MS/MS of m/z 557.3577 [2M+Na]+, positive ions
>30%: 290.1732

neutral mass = 267.1834
formula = C15H25NO3
precursor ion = C30H50N2NaO6+
fragments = 290.1732 C15H25NNaO3+
instrument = Bruker timsTOF Pro 2
collision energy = 40 eV
ccs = 238.1
